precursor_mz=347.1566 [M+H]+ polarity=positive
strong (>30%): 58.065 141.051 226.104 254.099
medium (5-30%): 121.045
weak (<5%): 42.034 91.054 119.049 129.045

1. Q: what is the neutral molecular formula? C19H20F2N2O2
2. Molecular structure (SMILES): CC(C(=O)NC(C)(C)C(=O)Nc1ccccc1)c1c(F)cccc1F
3. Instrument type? Orbitrap ID-X
4. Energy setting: NCE 15/20/60 merged
